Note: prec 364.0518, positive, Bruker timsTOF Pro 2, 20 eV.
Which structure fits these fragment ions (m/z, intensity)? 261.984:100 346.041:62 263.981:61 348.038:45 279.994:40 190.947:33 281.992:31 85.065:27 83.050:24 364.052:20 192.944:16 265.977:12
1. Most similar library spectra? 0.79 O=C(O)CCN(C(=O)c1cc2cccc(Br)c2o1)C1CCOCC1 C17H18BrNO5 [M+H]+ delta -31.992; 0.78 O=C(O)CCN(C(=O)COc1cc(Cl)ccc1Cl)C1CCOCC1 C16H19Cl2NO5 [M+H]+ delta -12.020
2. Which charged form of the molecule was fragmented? [M+H]+
3. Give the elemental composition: C15H16Cl2FNO4
4. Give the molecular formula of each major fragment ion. 346.041 C15H15Cl2FNO3+, 279.994 C10H9Cl2FNO3+, 261.984 C10H7Cl2FNO2+, 190.947 C7H2Cl2FO+, 85.065 C5H9O+, 83.050 C5H7O+
5. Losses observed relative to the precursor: H2O (water) to 346.041
6. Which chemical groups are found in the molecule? carboxylic acid, amide, benzene ring, aryl fluoride, aryl chloride
7. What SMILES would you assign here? O=C(O)CCN(C(=O)c1cc(F)c(Cl)cc1Cl)C1CCOCC1
